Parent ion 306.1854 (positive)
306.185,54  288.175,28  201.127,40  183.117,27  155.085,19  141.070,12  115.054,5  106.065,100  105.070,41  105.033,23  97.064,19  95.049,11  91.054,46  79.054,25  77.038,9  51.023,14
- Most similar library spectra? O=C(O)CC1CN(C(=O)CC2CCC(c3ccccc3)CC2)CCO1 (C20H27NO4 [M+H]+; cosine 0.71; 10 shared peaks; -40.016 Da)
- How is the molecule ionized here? [M+H]+
- Give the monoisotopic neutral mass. 305.1780
- Formula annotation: C21H23NO
- Name: 7a-methyl-1,3-diphenyloctahydro-4H-isoindol-4-one
- SMILES: C12C(=O)CCCC1(C)C(c1ccccc1)NC2c1ccccc1
- Instrument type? Orbitrap ID-X, MSn scans merged into one pseudo-MS2
- Collision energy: stepped or merged NCE 20/30/40/60
